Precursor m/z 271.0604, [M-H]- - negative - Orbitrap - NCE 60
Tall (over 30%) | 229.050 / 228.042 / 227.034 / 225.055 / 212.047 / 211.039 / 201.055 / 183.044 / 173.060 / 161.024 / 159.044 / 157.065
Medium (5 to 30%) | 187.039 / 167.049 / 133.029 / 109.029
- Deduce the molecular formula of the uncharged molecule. C15H12O5
- Output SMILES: O=C1COc2cc(O)ccc2-c2cc(O)c(O)cc2C1
- Annotated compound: Protosappanin A
